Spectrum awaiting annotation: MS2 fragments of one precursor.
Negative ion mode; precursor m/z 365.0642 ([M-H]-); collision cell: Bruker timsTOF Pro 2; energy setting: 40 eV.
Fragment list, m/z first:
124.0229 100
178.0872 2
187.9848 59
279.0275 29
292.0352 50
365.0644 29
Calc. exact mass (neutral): 366.0708
What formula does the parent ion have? C16H17N2O4S2-
For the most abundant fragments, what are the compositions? 292.0352 C13H12N2O2S2-, 279.0275 C12H11N2O2S2-, 187.9848 C6H6NO2S2-, 124.0229 C6H6NS-
Identify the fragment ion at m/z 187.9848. C6H6NO2S2-
The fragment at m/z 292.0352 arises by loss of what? C3H5O2
Anyone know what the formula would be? C16H18N2O4S2
rdbe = 9
Identify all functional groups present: carboxylic acid; aniline nitrogen; sulfonamide; benzene ring; thiazole
Putative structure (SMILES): CC(Cc1ccc(NS(=O)(=O)c2cnc(C3CC3)s2)cc1)C(=O)O
